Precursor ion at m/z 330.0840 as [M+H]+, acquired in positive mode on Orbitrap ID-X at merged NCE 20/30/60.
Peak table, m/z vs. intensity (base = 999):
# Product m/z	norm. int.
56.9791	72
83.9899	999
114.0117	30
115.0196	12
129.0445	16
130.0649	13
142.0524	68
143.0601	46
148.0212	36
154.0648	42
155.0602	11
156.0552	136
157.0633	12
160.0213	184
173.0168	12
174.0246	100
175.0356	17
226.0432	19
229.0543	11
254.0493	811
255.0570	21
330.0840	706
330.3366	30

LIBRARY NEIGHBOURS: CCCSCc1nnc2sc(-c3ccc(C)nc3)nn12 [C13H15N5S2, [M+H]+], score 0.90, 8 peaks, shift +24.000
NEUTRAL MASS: 329.0769
FORMULA: C15H15N5S2
FRAGMENTS: 254.0493 C12H8N5S+; 56.9791 C2HS+
SMILES: CCCSCc1nnc2sc(-c3cc4ccccc4[nH]3)nn12
